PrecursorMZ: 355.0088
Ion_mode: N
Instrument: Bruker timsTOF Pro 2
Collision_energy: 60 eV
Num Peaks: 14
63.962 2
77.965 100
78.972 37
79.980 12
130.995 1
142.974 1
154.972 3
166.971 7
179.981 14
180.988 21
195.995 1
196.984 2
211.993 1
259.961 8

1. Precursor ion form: [M-H]-
2. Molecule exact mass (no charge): 356.0168
3. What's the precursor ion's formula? C13H12ClN4O2S2-
4. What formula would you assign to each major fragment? 259.961 C9H7ClNO2S2-; 180.988 C9H6ClS-; 179.981 C9H5ClS-; 79.980 H2NO2S-; 77.965 NO2S-
5. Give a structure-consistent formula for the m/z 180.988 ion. C9H6ClS-
6. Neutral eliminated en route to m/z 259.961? C4H5N3
7. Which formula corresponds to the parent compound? C13H13ClN4O2S2
8. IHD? 9
9. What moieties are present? sulfonamide; benzene ring; thiophene; aryl chloride
10. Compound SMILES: Cc1sc2ccc(Cl)cc2c1S(=O)(=O)NC(C)c1nc[nH]n1
11. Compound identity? 5-chloro-2-methyl-N-[1-(1H-1,2,4-triazol-3-yl)ethyl]-1-benzothiophene-3-sulfonamide
